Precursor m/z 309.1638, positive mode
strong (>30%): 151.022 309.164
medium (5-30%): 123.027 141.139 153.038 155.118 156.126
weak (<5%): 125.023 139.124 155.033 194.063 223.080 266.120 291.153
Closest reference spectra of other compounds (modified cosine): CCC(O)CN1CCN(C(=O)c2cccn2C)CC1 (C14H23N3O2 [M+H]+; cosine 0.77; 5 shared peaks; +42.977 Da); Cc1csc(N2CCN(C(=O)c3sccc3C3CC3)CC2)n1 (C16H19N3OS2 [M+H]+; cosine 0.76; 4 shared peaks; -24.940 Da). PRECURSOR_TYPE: [M+H]+. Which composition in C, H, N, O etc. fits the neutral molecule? C16H24N2O2S. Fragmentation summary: 156.126 C8H16N2O+, 155.118 C8H15N2O+, 153.038 C8H9OS+, 151.022 C8H7OS+, 141.139 C8H17N2+, 123.027 C7H7S+. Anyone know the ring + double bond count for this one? 6. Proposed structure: CCC(O)CN1CCN(C(=O)c2sccc2C2CC2)CC1. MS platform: Bruker timsTOF Pro 2. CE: 20 eV. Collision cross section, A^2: 177.9.
